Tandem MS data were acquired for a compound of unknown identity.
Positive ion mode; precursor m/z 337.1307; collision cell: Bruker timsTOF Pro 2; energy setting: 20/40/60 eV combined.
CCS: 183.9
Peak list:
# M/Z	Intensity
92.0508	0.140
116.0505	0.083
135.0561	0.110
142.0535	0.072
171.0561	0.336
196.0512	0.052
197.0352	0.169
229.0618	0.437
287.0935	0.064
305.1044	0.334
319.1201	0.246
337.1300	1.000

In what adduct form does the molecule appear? [M+H]+. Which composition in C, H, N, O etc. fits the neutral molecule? C18H16N4O3. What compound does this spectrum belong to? methyl 5-[(4-methylpyridin-2-yl)carbamoyl]-1-phenyl-1H-pyrazole-3-carboxylate. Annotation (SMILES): COC(=O)c1cc(C(=O)Nc2cc(C)ccn2)n(-c2ccccc2)n1.
